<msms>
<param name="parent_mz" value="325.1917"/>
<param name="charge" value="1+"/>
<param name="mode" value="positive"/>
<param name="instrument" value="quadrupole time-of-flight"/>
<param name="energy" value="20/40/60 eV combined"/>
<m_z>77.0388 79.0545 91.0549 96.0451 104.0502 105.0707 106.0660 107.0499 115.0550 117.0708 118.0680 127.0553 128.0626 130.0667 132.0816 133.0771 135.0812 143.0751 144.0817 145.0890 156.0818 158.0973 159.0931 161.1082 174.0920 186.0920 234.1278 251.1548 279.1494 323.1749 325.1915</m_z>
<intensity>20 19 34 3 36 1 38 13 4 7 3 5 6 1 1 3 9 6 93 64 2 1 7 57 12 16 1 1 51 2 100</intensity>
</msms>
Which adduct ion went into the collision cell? [M+H]+. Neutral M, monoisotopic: 324.1838. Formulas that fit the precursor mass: C14H30Cl2N4 (-1.0 ppm), C12H26ClFN6O (+1.1 ppm), C20H24N2O2 (+2.0 ppm), C10H22F2N8O2 (+3.2 ppm), C19H29ClO2 (-3.7 ppm); 27 CHNOPSFCl formulas within 10 ppm. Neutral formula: C20H24N2O2. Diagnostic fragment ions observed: 91.0549 = benzyl/tropylium; 77.0388 = phenyl. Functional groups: amide, aniline nitrogen, benzene ring, pyrrolidine. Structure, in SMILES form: CCOC(C(=O)NC1CCN(c2ccccc2)C1)c1ccccc1. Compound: 2-ethoxy-2-phenyl-N-(1-phenylpyrrolidin-3-yl)acetamide.
